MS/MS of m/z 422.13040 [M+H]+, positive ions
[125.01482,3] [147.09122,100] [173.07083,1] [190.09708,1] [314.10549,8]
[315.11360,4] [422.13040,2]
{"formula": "C20H24ClN3O3S", "fragments": "314.10549 C17H17ClN3O+, 147.09122 C9H11N2+, 125.01482 C7H6Cl+", "groups": "aniline nitrogen; sulfonamide; urea; benzene ring; aryl chloride", "smiles": "CCCS(=O)(=O)N1CCCc2cc(NC(=O)NCc3ccc(Cl)cc3)ccc21", "instrument": "Orbitrap ID-X", "collision_energy": "30% (normalized)"}
